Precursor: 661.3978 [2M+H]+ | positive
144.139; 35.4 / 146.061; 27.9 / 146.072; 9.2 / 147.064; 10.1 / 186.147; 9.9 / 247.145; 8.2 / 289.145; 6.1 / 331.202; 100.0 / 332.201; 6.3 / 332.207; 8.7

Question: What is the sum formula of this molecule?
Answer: C19H26N2O3
Question: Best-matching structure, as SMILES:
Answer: CC(C)N(C(=O)CC1CC(=O)Nc2ccccc21)C1CCOCC1
Question: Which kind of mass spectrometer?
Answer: Bruker timsTOF Pro 2
Question: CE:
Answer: 40 eV
Question: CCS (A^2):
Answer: 249.1
